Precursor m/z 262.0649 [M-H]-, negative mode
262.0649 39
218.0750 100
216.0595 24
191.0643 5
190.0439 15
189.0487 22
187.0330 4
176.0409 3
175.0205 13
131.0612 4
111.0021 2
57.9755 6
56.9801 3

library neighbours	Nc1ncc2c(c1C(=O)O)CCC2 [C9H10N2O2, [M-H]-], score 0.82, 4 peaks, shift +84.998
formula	C12H13N3O2S
fragments	218.0750 C11H12N3S-, 216.0595 C11H10N3S-, 190.0439 C9H8N3S-, 189.0487 C10H9N2S-, 175.0205 C8H5N3S-
smiles	c1(NCC(=O)O)ncnc2sc3c(c12)CCCC3
instrument	Orbitrap ID-X, MSn scans merged into one pseudo-MS2
collision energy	merged NCE 20/30/40/60
